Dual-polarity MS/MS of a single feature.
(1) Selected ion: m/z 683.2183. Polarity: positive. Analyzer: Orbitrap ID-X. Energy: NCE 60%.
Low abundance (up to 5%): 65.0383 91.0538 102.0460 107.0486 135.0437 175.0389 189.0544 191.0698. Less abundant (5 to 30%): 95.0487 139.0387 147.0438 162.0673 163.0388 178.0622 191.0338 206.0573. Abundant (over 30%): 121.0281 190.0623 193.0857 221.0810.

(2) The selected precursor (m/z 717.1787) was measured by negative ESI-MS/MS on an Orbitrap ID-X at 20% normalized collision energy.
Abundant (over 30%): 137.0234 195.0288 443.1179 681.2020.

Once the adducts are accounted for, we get 682.2110 from 683.2183 as [M+H]+; 682.2093 from 717.1787 as [M+Cl]-.
Molecular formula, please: C31H38O17. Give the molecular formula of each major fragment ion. from the [M+H]+ precursor, 221.0810 C12H13O4+, 206.0573 C11H10O4+, 193.0857 C11H13O3+, 190.0623 C11H10O3+, 121.0281 C7H5O2+. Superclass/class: Cinnamic acids and derivatives / Hydroxycinnamic acids and derivatives. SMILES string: COc1cc(C=CC(=O)OC2C(O)C(CO)OC2(CO)OC2OC(COC(=O)c3ccc(O)cc3)C(O)C(O)C2O)cc(OC)c1OC. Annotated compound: Tenuifoliside A.
